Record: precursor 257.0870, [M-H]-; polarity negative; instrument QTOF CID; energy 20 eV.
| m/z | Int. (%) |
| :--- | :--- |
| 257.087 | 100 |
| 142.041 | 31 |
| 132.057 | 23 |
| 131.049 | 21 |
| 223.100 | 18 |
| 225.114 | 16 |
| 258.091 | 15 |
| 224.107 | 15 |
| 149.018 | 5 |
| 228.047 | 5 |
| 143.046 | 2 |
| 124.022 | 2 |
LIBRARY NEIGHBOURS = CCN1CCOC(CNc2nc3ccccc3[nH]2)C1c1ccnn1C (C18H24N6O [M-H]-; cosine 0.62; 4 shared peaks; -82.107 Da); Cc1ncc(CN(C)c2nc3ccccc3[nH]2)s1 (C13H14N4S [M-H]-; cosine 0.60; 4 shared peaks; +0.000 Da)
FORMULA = C13H14N4S
PRECURSOR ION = C13H13N4S-
FRAGMENTS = 228.047 C11H8N4S-, 132.057 C7H6N3-, 131.049 C7H5N3-
SMILES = CCc1nc(CNc2nc3ccccc3[nH]2)cs1
